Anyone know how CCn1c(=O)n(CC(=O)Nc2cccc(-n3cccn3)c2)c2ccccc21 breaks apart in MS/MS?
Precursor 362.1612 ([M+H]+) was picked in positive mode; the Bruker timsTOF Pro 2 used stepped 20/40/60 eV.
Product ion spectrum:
- ≤ 5 %: 147.0924
- 5–30 %: 119.0611,147.0563,203.0823,362.1617
- > 30 %: 175.0876
Ion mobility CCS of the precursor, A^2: 176.9
